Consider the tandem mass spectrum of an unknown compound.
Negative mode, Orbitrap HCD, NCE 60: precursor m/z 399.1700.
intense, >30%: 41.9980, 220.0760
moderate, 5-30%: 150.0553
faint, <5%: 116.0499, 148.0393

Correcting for [M-H]-, the parent compound comes out at 399.1700 + 1.0073 = 400.1773 Da.
There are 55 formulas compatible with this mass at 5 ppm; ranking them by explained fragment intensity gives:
C18H21FN8O2 +0.3 ppm, 100%
C19H25N6O2P -1.0 ppm, 100%
C20H25ClN6O -1.4 ppm, 100%
C25H24N2O3 -3.5 ppm, 100%
Fragment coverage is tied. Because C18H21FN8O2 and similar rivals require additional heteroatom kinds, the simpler C25H24N2O3 is chosen (-3.5 ppm; RDBE 15).
Taking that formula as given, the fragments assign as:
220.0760 C15H10NO-, loss of C10H13NO2
150.0553 C8H8NO2-, loss of C17H15NO
116.0499 C8H6N-, loss of C17H17NO3
41.9980 CNO-, loss of C24H23NO2; cyanate
Cleaved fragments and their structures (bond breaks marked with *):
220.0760 *Oc1ccc(C(*)c2c[nH]c3ccccc23)cc1
150.0553 *NC(=O)c1cccc(OC)c1
116.0499 *c1c[nH]c2ccccc12
Chemical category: Indoles and derivatives
The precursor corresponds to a C25H24N2O3 species with structure c1ccc(OC)cc1C(=O)NCC(c1ccc(OC)cc1)c1c[nH]c2ccccc12.
